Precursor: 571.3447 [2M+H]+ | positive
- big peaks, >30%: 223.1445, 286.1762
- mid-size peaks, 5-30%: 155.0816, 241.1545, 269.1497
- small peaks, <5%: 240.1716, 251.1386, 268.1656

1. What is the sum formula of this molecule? C13H23N3O4
2. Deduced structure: CCC(C)C(NC(=O)C1CCCN(C(N)=O)C1)C(=O)O
3. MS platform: Bruker timsTOF Pro 2
4. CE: 20/40/60 eV combined
5. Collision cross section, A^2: 227.5
